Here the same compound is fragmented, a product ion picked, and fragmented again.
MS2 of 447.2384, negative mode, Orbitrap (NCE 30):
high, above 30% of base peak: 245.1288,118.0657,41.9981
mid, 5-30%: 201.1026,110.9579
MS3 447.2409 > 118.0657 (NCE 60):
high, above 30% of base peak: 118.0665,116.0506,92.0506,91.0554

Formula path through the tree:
C26H31N4O3- -(C18H23N3O3)-> C8H8N-
Adduct	[M-H]-
Formula	C26H32N4O3
Smiles	C1CC1NC(=O)Nc1ccc(C(C)NC(=O)N2CC(c3ccccc3)C3COCCC32)cc1
